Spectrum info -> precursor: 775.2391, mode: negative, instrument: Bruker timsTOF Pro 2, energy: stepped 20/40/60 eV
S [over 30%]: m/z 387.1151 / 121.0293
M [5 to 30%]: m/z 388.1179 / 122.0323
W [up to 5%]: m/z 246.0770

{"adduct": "[2M-H]-", "formula": "C20H18F2N2O4", "precursor_ion": "C40H35F4N4O8-", "fragments": "121.0293 C7H5O2-", "smiles": "O=C(C1CC(=O)N(c2c(F)cccc2F)C1)N1CCOc2cc(O)ccc2C1", "name": "1-(2,6-difluorophenyl)-4-(8-hydroxy-2,3,4,5-tetrahydro-1,4-benzoxazepine-4-carbonyl)pyrrolidin-2-one"}
